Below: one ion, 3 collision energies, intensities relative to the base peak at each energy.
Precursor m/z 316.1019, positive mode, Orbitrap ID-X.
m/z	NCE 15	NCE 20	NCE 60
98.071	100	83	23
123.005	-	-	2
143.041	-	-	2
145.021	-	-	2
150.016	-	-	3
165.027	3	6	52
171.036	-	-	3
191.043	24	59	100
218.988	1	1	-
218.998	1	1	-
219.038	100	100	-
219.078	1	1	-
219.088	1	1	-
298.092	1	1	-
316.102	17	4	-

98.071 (C4H8N3+) rules the low-energy spectrum, and 191.043 (C7H6F3N2O+) rules the high-energy one.
- Ion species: [M+H]+
- Give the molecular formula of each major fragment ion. 219.038 C8H6F3N2O2+; 191.043 C7H6F3N2O+; 165.027 C5H4F3N2O+; 98.071 C4H8N3+
- what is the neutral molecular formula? C12H12F3N5O2
- Deduced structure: CC(C(=O)Nc1cc(C)[nH]n1)n1nc(C(F)(F)F)ccc1=O
